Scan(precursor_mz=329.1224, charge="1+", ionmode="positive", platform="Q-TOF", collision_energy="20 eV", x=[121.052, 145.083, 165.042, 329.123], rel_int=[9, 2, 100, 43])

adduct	[M+H]+
neutral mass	328.1147
precursor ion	C14H16F3N4O2+
fragments	165.042 C6H5N4O2+
formula	C14H15F3N4O2
rdbe	8
groups	pyrimidine; trifluoromethyl
smiles	O=c1onc(-c2ncccn2)n1CC1CCC(C(F)(F)F)CC1
name	3-(pyrimidin-2-yl)-4-{[4-(trifluoromethyl)cyclohexyl]methyl}-4,5-dihydro-1,2,4-oxadiazol-5-one
